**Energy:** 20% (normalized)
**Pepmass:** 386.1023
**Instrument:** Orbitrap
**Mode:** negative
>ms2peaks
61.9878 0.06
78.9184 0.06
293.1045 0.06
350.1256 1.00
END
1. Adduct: [M+Cl]-
2. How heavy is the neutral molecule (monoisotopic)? 351.1331
3. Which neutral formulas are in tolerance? C18H17N5O3 (-0.7 ppm), C11H22F4N3O3P (-1.7 ppm), C8H23F2N7O2S2 (+1.8 ppm); 31 CHNOPSFCl formulas within 5 ppm
4. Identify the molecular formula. C18H17N5O3
5. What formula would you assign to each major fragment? 350.1256 C18H16N5O3-; 293.1045 C16H13N4O2-
6. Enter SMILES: NC(=O)COc1ccc(C(=O)NCc2ccnc(-n3ccnc3)c2)cc1
